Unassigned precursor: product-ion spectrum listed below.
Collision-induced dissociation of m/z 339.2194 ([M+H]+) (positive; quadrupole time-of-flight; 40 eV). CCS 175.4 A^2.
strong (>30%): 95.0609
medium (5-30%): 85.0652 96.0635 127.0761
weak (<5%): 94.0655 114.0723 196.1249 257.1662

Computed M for [M+H]+: 339.2194 - 1.0073 = 338.2121
For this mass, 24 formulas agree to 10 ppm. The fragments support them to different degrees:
C18H31N2O2P -0.6 ppm, 95%
C17H27FN4O2 +0.9 ppm, 96%
C10H27FN10S -1.1 ppm, 95%
C15H26F4N4 +8.2 ppm, 90%
Although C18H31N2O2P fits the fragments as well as C17H27FN4O2 does, the formula is C17H27FN4O2 (+0.9 ppm, RDBE 6).
The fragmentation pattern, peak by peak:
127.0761 C7H11O2+, loss of C10H17FN4
95.0609 C5H7N2+, loss of C12H21FN2O2
85.0652 C5H9O+, loss of C12H19FN4O
Compound: COCCC1(C(=O)NCC2CC(F)CN2Cc2nccn2C)CC1; Formula: C17H27FN4O2
Stereochemistry: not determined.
